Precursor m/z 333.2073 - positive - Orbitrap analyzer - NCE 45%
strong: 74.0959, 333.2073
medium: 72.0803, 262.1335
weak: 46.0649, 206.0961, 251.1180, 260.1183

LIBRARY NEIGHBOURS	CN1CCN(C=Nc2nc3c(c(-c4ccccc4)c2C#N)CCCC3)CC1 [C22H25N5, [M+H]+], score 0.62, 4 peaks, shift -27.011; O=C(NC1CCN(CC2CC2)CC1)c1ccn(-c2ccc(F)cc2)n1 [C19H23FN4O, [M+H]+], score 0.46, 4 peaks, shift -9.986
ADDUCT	[M+H]+
NEUTRAL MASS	332.2001
FORMULA	C21H24N4
FRAGMENTS	262.1335 C17H16N3+, 74.0959 C4H12N+, 72.0803 C4H10N+
SMILES	CCN(C=Nc1nc2c(c(-c3ccccc3)c1C#N)CCCC2)CC
